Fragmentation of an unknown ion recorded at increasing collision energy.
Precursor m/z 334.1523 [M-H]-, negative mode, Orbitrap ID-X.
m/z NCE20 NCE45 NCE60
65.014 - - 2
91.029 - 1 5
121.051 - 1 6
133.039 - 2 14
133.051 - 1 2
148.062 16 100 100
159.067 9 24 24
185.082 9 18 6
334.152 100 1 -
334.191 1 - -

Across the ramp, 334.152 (C16H16N9-) is the base peak at the low end and 148.062 (C6H6N5-) at the high end.
Peak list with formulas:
185.082 C10H9N4-; 159.067 C8H7N4-; 148.062 C6H6N5-; 133.039 C5H3N5-
What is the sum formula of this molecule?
C16H17N9
Report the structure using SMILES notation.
c1c[nH]c2c(N3CCN(c4ncnc5c4ncn5C)CC3)ncnc12
